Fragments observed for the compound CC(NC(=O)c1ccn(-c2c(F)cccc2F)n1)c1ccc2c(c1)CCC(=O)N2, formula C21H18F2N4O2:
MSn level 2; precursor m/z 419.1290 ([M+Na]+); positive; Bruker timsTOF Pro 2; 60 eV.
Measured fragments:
	174.092	100 [C11H12NO+]
	129.069	35
	118.066	26
	132.083	22
	229.076	18
	230.077	13
	227.060	11
	146.096	10 [C10H12N+]
	77.038	10 [C6H5+]
	146.062	9
	85.047	9
	128.053	8
	147.100	7
	131.076	7
	84.045	6
	131.072	6
	117.056	6
	89.040	5
	158.062	5
	79.055	5
CCS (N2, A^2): 211.6
